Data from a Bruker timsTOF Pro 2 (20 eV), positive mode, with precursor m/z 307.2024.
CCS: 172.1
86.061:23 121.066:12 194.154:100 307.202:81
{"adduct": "[M+H]+", "neutral_mass": "306.1943", "formula": "C17H26N2O3", "smiles": "COc1ccccc1CC(C)(C)CNC(=O)C1COCCN1"}
